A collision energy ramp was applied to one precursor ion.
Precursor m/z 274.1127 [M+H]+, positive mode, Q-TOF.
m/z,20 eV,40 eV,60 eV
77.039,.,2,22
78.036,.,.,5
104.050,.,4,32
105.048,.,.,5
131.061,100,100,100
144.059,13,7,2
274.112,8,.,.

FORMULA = C13H15N5S
SMILES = CC(C)c1nsc(NCc2ccc3[nH]cnc3c2)n1
